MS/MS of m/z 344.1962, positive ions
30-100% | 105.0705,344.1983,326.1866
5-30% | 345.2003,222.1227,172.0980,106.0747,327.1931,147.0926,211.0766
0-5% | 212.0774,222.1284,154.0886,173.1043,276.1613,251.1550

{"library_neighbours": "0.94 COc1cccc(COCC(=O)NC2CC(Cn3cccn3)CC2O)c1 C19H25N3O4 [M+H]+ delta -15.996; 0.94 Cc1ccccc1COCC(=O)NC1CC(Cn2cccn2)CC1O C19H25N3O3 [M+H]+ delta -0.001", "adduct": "[M+H]+", "candidate_formulas": "C19H25N3O3 (-1.9 ppm), C12H25N9OS (-3.9 ppm), C12H31ClN5O2P (-4.3 ppm), C14H31ClFN3OS (+8.4 ppm), C17H22FN7 (-9.2 ppm); 39 CHNOPSFCl formulas within 10 ppm", "formula": "C19H25N3O3", "neutral_losses": "H2O (water) to 326.1866", "groups": "amide; alcohol; benzene ring; pyrazole", "smiles": "Cc1cccc(COCC(=O)NC2CC(Cn3cccn3)CC2O)c1", "instrument": "Bruker timsTOF Pro 2", "collision_energy": "20 eV", "ccs": "183.9"}
